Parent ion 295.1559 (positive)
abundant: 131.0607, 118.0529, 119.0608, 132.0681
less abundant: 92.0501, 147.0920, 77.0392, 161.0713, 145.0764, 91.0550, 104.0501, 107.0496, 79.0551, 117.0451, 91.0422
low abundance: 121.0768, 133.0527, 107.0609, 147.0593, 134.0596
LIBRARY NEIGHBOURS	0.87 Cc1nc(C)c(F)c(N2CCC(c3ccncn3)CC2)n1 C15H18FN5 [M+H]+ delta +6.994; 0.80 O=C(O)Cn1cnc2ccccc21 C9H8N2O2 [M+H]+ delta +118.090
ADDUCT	[M+H]+
NEUTRAL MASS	294.1481
FORMULA	C17H18N4O
FRAGMENTS	161.0713 C9H9N2O+, 147.0920 C9H11N2+, 132.0681 C8H8N2+, 131.0607 C8H7N2+, 119.0608 C7H7N2+, 118.0529 C7H6N2+, 92.0501 C6H6N+, 77.0392 C6H5+
SMILES	Cc1ccc2oc(N3CCC(c4ncccn4)CC3)nc2c1
NAME	5-methyl-2-[4-(pyrimidin-2-yl)piperidin-1-yl]-1,3-benzoxazole
INSTRUMENT	Bruker timsTOF Pro 2
COLLISION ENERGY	60 eV
CCS	172.9
